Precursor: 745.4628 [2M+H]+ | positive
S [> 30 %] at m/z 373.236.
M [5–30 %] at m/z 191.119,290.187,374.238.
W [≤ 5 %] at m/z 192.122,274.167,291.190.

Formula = C19H28N6O2
Fragments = 373.236 C19H29N6O2+, 290.187 C16H24N3O2+, 191.119 C11H15N2O+
Groups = amide, methoxy, pyrrolidine, pyrazole
Smiles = COC1CC(c2nncn2C)N(C(=O)c2cc(C)n(C3CCCCC3)n2)C1
Instrument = Bruker timsTOF Pro 2
Collision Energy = stepped 20/40/60 eV
Ccs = 269.9
